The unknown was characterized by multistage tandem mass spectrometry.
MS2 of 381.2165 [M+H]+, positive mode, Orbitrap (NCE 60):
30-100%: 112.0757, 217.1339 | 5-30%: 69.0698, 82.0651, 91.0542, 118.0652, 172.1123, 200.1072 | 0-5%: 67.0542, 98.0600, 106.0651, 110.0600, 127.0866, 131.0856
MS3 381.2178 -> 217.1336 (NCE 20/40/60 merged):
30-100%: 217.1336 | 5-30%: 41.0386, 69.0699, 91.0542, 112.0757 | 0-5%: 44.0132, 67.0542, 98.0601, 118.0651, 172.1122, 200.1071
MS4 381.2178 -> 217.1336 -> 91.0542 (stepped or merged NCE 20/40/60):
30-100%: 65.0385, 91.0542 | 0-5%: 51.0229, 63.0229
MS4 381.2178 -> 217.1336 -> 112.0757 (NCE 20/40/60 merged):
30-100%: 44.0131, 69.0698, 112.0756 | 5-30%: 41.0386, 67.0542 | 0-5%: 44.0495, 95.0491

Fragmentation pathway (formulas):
C23H29N2O3+ -(C10H12O2)-> C13H17N2O+ -(C6H10N2O)-> C7H7+
C23H29N2O3+ -(C10H12O2)-> C13H17N2O+ -(C7H7N)-> C6H10NO+
Best-fit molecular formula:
C23H28N2O3
Annotated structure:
CC(C)c1cccc(OC(C(=O)N2CCC(C(N)=O)CC2)c2ccccc2)c1
